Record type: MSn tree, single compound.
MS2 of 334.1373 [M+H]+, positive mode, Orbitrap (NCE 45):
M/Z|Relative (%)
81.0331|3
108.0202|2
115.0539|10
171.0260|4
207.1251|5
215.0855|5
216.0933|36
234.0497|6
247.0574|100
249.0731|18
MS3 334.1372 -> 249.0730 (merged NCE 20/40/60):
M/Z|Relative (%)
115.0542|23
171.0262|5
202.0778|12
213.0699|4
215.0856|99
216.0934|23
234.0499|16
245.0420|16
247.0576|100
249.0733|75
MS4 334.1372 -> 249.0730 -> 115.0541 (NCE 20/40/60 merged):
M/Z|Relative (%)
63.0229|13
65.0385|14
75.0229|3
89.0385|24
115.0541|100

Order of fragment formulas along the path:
C20H20N3S+ -(C3H7N3)-> C17H13S+
1. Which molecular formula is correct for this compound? C20H19N3S
2. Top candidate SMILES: c1ccc(Sc2cccc3ccccc23)c(CNC2=NCCN2)c1
